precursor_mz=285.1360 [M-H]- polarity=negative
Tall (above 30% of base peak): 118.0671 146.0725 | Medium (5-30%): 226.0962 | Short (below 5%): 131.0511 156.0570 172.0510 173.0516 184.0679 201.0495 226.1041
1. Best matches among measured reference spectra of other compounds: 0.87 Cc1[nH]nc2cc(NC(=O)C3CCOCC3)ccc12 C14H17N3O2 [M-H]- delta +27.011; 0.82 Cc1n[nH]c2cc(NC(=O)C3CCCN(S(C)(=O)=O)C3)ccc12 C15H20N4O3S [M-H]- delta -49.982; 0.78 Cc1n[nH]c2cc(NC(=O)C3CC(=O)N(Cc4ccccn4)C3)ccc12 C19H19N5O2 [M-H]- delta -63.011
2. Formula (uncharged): C15H18N4O2
3. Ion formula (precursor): C15H17N4O2-
4. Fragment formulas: 146.0725 C8H8N3-
5. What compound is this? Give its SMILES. Cc1n[nH]c2cc(NC(=O)CC3CCN(C)C3=O)ccc12
6. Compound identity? N-(3-methyl-1H-indazol-6-yl)-2-(1-methyl-2-oxopyrrolidin-3-yl)acetamide
7. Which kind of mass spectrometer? Bruker timsTOF Pro 2
8. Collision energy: 40 eV
9. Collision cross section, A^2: 174.7
